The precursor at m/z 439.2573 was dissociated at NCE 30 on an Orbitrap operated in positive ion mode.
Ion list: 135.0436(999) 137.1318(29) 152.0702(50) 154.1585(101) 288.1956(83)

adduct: [M+H]+
neutral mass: 438.2519
formula: C26H34N2O4
precursor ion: C26H35N2O4+
groups: amide; methoxy; benzene ring
smiles: COc1ccc(C(=O)NCC2(C)CC(NC(=O)c3ccc(OC)cc3)CC(C)(C)C2)cc1
